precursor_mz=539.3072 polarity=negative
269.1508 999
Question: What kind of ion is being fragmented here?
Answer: [2M-H]-
Question: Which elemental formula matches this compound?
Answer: C13H22N2O4
Question: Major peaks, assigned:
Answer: 269.1508 C13H21N2O4-
Question: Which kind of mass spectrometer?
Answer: Bruker timsTOF Pro 2
Question: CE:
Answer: 20 eV
Question: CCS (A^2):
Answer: 240.3
